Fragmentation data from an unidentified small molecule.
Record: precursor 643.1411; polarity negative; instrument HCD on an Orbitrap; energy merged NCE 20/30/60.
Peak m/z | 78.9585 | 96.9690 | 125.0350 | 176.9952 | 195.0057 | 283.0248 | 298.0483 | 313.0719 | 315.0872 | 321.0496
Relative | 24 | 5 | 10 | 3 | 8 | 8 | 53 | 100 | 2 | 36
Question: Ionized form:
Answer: [M+Cl]-
Question: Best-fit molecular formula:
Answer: C28H32O15
Question: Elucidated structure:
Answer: OC1C(COC2OCC(O)C(O)C2O)OC(Oc2cc3occ(-c4ccc(OC)cc4)c(=O)c3c(O)c2OC)C(O)C1O
Question: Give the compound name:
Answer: Kakkalide
Question: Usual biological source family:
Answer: Fabaceae
